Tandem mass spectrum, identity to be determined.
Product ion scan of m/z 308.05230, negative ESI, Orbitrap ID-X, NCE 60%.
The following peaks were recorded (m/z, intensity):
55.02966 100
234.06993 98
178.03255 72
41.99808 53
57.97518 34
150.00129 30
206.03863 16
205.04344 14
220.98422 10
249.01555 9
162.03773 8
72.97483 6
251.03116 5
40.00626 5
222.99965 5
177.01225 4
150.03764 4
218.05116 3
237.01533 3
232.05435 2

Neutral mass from [M-H]-: 308.05230 + 1.0073 = 309.0596 Da.
Formula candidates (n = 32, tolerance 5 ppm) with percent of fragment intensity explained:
C10H13F2N3O4S +0.3 ppm, 93%
C6H18ClFN5O2PS +1.4 ppm, 100%
C13H15N3O2S2 -3.2 ppm, 100%
C7H14F3N3O5S -3.4 ppm, 93%
Fragment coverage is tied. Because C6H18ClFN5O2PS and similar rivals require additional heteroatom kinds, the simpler C13H15N3O2S2 is chosen (-3.2 ppm; RDBE 8).
Assign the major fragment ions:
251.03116 C11H11N2OS2-, loss of C2H3NO
249.01555 C11H9N2OS2-, loss of C2H5NO
220.98422 C9H5N2OS2-, loss of C4H9NO
205.04344 C10H9N2OS-, loss of C3H5NOS
72.97483 C2HOS-, loss of C11H13N3OS
57.97518 CNS-, loss of C12H14N2O2S
41.99808 CNO-, loss of C12H14N2OS2; cyanate
The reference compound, c1(=O)[nH]c(SCC(=O)NC)nc2sc3c(c12)CCCC3, has the formula C13H15N3O2S2.
